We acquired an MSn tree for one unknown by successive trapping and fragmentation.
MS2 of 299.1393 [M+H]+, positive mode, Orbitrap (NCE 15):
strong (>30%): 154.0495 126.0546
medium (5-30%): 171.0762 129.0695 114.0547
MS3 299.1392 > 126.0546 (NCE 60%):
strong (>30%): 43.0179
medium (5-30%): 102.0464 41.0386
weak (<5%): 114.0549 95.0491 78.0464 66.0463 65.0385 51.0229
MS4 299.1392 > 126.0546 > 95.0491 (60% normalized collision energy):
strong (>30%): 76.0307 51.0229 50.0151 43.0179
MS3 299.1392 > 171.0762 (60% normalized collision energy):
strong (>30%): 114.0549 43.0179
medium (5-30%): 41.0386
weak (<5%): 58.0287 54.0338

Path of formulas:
C17H19N2O3+ -(C11H11NO)-> C6H8NO2+ -(HNO)-> C6H7O+
C17H19N2O3+ -(C10H8)-> C7H11N2O3+
FORMULA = C17H18N2O3
NAME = 1-{11-azatricyclo[6.2.1.0,2,7]undeca-2,4,6-trien-11-yl}-2-[(5-methyl-1,2-oxazol-3-yl)methoxy]ethan-1-one
SMILES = Cc1cc(COCC(=O)N2C3CCC2c2ccccc23)no1
